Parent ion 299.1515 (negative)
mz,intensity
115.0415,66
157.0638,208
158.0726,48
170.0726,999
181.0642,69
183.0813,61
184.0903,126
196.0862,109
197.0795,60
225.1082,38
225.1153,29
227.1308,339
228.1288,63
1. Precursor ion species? [M-H]-
2. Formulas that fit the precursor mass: C16H20N4O2 (+0.5 ppm), C9H20N10S (-1.8 ppm), C13H21FN4O3 (-3.3 ppm), C8H25ClN8S (-7.9 ppm), C14H19F3N4 (+8.6 ppm); 27 CHNOPSFCl formulas within 10 ppm
3. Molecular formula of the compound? C16H20N4O2
4. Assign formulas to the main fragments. 227.1308 C13H15N4-; 196.0862 C12H10N3-; 170.0726 C10H8N3-
5. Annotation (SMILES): O=C(O)CCN1CCC(c2nc(-c3ccccc3)n[nH]2)CC1
6. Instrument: Bruker timsTOF Pro 2
7. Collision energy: 60 eV
8. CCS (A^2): 185.4
